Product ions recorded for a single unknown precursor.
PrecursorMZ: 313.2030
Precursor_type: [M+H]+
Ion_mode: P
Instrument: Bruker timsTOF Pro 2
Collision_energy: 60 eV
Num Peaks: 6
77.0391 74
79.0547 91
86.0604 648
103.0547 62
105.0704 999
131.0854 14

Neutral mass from [M+H]+: 313.2030 - 1.0073 = 312.1957 Da.
Mass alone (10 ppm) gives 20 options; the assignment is C18H24N4O, error +2.3 ppm, RDBE 9.
Assign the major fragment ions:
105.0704 C8H9+, loss of C10H16N4O
103.0547 C8H7+, loss of C10H18N4O
86.0604 C4H8NO+, loss of C14H17N3
79.0547 C6H7+, loss of C12H18N4O
77.0391 C6H5+, loss of C12H20N4O; phenyl
Cleavage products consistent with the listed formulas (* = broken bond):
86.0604 *CCCC(=O)N*
79.0547 *c1cccc(*)c1
77.0391 *c1cccc(*)c1
With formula C18H24N4O, the structure that explains the spectrum is Cc1cccc(C2(NC(=O)CCCn3cncn3)CCCC2)c1.
